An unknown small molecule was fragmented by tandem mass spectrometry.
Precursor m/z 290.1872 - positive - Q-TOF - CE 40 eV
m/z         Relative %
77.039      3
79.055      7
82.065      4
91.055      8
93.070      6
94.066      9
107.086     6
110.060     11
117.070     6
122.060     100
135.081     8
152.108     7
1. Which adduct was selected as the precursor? [M+H]+
2. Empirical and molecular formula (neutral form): C16H23N3O2
3. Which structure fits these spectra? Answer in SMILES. Cc1c[nH]c(=O)c(CNC(=O)C2CC23CCC(N)CC3)c1
4. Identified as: 6-amino-N-[(5-methyl-2-oxo-1,2-dihydropyridin-3-yl)methyl]spiro[2.5]octane-1-carboxamide
